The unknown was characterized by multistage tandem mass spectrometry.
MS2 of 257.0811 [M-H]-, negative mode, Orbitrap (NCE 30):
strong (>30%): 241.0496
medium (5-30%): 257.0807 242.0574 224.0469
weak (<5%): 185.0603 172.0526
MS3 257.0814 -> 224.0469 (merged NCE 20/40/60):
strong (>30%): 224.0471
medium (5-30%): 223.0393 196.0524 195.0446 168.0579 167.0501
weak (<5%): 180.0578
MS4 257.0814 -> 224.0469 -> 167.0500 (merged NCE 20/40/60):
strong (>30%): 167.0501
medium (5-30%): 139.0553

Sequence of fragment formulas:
C15H13O4- -(CH5O)-> C14H8O3-
{"formula": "C15H14O4", "smiles": "COc1cc(C=Cc2cc(O)cc(O)c2)ccc1O", "name": "Isorhapontigenin", "reported_from": "Picea glauca, Gnetum parvifolium, Gnetum klossii and 15 more"}
